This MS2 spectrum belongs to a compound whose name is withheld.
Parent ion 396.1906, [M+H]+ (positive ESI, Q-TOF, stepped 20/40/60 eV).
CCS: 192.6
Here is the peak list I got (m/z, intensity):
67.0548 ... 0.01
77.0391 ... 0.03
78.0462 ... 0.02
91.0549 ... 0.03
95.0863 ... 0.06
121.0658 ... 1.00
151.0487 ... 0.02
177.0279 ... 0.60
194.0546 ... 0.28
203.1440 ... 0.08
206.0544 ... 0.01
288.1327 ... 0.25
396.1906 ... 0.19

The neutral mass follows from [M+H]+ as 396.1906 - 1.0073 = 395.1833 Da.
Accurate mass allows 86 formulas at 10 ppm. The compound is C20H24F3N3O2 (+3.2 ppm, 9 rings plus double bonds).
Formulas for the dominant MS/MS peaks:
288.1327 C13H17F3N3O+, loss of C7H8O
194.0546 C6H7F3N3O+, loss of C14H18O
177.0279 C6H4F3N2O+, loss of C14H21NO
95.0863 C7H11+, loss of C13H14F3N3O2
Structural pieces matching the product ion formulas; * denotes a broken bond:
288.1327 *C1(CNC(=O)c2cnn(CC(F)(F)F)c2)CCCCC1
194.0546 *NC(=O)c1cnn(CC(F)(F)F)c1
177.0279 *C(=O)c1cnn(CC(F)(F)F)c1
95.0863 *CC1(*)CCCCC1
Hence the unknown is COc1ccc(C2(CNC(=O)c3cnn(CC(F)(F)F)c3)CCCCC2)cc1, corresponding to C20H24F3N3O2.
